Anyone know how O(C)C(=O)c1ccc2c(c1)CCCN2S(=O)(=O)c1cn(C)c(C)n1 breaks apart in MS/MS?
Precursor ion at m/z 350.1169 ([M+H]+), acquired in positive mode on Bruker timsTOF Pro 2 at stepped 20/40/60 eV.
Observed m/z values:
Masse 97.0767, Int. 7 (C5H9N2+) | Masse 117.0580, Int. 4 (C8H7N+) | Masse 130.0662, Int. 5 (C9H8N+) | Masse 131.0735, Int. 5 (C9H9N+) | Masse 132.0816, Int. 20 (C9H10N+) | Masse 144.0445, Int. 3 (C9H6NO+) | Masse 158.0609, Int. 4 (C10H8NO+) | Masse 160.0766, Int. 70 (C10H10NO+) | Masse 190.0870, Int. 26 (C11H12NO2+) | Masse 191.0948, Int. 100 (C11H13NO2+) | Masse 318.0908, Int. 13 (C15H16N3O3S+) | Masse 350.1175, Int. 15 (C16H20N3O4S+)
CCS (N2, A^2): 179.8
